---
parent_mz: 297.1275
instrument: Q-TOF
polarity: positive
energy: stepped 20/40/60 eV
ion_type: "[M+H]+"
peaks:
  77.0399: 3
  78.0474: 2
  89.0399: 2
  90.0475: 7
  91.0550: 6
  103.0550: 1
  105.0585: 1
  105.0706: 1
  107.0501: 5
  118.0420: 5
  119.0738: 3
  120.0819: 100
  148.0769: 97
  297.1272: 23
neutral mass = 296.1195
candidate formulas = C14H20N2O3S (+2.6 ppm), C9H21ClN6OS (+5.5 ppm), C12H17FN6S (-5.8 ppm), C8H21N6O2PS (+6.1 ppm), C11H18F2N2O5 (+6.2 ppm); 32 CHNOPSFCl formulas within 10 ppm
formula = C14H20N2O3S
diagnostic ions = 91.0550 = benzyl/tropylium; 77.0399 = phenyl
rdbe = 6
smiles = CNC(=O)c1ccc(CN2CCCS(=O)(=O)CC2)cc1
name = 4-[(1,1-dioxo-1lambda6,4-thiazepan-4-yl)methyl]-N-methylbenzamide
